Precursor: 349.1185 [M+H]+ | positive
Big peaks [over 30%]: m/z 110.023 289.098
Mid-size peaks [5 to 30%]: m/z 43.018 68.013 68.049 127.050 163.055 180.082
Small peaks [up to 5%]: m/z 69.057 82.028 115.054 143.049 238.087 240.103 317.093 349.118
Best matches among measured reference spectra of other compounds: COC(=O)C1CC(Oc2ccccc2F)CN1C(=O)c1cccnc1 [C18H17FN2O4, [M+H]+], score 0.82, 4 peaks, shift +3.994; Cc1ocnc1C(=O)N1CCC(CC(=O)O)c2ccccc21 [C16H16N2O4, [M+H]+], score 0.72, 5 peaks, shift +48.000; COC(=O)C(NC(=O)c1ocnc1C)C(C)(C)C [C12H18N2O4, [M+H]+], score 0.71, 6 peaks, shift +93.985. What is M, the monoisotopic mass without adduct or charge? 348.1121. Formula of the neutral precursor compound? C17H17FN2O5. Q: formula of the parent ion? C17H18FN2O5+. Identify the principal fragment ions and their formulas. 289.098 C15H14FN2O3+; 110.023 C5H4NO2+; 43.018 C2H3O+. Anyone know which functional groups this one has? ester; amide; methoxy; benzene ring; pyrrolidine; aryl fluoride. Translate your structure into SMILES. COC(=O)C1CC(Oc2ccccc2F)CN1C(=O)c1cc(C)on1. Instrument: Orbitrap ID-X. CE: stepped or merged NCE 20/30/60.
